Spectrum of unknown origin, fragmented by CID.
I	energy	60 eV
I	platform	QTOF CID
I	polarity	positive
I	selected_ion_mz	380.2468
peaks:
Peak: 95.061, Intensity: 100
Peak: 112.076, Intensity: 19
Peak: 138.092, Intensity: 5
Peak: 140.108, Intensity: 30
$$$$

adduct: [M+H]+
precursor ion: C19H31FN5O2+
fragments: 140.108 C8H14NO+, 112.076 C6H10NO+, 95.061 C5H7N2+
formula: C19H30FN5O2
smiles: Cn1cc(CN2CC(F)CC2CNC(=O)C2(N3CCOCC3)CCC2)cn1
